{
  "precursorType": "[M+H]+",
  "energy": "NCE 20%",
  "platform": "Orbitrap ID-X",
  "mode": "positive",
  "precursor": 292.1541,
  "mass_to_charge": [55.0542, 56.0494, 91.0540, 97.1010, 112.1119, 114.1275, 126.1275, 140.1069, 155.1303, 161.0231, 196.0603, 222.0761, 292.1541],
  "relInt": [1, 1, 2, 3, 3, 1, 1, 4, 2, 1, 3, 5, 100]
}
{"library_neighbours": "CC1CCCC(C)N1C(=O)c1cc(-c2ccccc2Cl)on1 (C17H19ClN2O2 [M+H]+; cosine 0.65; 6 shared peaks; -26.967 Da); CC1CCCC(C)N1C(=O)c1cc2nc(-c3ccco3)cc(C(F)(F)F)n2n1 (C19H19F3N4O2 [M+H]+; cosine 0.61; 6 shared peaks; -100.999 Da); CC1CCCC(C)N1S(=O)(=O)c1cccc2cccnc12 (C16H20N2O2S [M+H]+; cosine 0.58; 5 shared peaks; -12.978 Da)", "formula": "C16H21NO4", "precursor_ion": "C16H22NO4+", "fragments": "222.0761 C11H12NO4+, 196.0603 C9H10NO4+, 140.1069 C8H14NO+, 112.1119 C7H14N+, 97.1010 C7H13+", "smiles": "c1cc(C(=O)O)ccc1OCC(=O)N1C(C)CCCC1C"}
